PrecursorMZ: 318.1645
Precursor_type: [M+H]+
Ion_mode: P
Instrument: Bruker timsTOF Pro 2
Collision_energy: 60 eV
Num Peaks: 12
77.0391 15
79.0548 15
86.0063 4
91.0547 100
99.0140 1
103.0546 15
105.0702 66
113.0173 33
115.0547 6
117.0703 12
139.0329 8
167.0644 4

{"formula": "C17H23N3OS", "smiles": "OCCC(NC1CCN(c2nccs2)CC1)c1ccccc1"}
